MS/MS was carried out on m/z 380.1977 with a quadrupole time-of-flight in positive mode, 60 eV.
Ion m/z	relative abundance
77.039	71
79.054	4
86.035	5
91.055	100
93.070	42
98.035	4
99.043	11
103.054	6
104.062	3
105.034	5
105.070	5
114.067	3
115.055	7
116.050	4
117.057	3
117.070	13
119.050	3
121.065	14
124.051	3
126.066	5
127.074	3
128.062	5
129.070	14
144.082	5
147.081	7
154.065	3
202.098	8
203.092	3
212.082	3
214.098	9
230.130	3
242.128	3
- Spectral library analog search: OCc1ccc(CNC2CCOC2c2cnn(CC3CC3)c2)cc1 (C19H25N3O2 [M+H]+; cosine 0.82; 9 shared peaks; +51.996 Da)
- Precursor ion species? [M+H]+
- What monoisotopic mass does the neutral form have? 379.1896
- Molecular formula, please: C22H25N3O3
- Which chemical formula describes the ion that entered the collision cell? C22H26N3O3+
- Give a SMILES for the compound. CCn1c(C2OCCC2c2ccccc2)nn(Cc2ccc(CO)cc2)c1=O
